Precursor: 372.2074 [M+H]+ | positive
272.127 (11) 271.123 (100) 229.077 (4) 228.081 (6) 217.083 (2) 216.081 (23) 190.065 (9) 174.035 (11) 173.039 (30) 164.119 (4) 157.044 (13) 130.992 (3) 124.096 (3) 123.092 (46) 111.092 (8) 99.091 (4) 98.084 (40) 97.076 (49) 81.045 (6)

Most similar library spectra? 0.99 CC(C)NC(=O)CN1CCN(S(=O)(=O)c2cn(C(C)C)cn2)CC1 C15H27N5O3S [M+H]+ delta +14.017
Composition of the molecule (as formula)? C16H29N5O3S
Best-matching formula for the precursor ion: C16H30N5O3S+
Top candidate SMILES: CCN(CC)C(=O)CN1CCN(S(=O)(=O)c2cn(C(C)C)cn2)CC1
Known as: N,N-diethyl-2-(4-{[1-(propan-2-yl)-1H-imidazol-4-yl]sulfonyl}piperazin-1-yl)acetamide
Instrument: Bruker timsTOF Pro 2
CE: 40 eV
Collision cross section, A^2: 193.9
